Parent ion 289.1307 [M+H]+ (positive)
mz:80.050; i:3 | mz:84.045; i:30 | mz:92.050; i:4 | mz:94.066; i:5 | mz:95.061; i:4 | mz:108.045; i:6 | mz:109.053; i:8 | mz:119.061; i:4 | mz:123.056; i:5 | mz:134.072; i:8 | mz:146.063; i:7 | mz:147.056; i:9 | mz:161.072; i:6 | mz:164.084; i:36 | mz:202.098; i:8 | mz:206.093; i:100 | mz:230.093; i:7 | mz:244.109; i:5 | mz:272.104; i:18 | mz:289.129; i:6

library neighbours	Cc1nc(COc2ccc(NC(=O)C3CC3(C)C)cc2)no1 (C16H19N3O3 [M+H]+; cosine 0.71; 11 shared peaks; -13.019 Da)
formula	C14H16N4O3
groups	amide; primary amine; benzene ring
smiles	Cc1nc(COc2ccc(NC(=O)C3(N)CC3)cc2)no1
instrument	Bruker timsTOF Pro 2
collision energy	20/40/60 eV combined
ccs	174.1
